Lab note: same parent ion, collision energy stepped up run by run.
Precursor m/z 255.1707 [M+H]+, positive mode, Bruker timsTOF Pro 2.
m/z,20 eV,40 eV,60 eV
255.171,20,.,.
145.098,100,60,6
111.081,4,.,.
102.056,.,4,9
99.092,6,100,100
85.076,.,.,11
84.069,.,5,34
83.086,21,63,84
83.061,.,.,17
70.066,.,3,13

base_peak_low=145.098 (C6H13N2O2+); base_peak_high=99.092 (C5H11N2+)
1. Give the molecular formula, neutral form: C13H22N2O3
2. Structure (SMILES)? C1CCCC(C(=O)N2CCN(CC(=O)O)CC2)C1
